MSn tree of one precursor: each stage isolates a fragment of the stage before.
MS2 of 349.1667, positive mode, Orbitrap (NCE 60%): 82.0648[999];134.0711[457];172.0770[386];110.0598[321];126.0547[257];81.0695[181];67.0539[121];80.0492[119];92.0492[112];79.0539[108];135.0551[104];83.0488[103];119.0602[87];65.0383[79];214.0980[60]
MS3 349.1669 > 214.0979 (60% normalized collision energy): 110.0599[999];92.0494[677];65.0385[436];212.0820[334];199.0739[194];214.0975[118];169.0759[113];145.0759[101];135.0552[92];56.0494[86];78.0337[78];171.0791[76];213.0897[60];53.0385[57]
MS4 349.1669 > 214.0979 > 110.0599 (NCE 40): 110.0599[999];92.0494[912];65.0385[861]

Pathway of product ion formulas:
C17H22FN4O3+ -(C5H10FNO2)-> C12H12N3O+ -(C6H4N2)-> C6H8NO+
Question: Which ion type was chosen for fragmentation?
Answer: [M+H]+
Question: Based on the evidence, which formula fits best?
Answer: C17H21FN4O3
Question: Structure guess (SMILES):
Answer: Cc1cccc(-c2noc(CC3CCN(C(=O)OCCF)CC3)n2)n1
